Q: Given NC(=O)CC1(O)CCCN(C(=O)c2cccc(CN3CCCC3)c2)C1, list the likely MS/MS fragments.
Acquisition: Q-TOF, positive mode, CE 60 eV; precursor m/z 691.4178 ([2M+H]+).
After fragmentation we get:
346.213 | 100
328.204 | 15
257.129 | 6
206.119 | 8
188.104 | 6
180.150 | 12
141.103 | 5
134.059 | 5
Ion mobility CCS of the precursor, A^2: 252.5
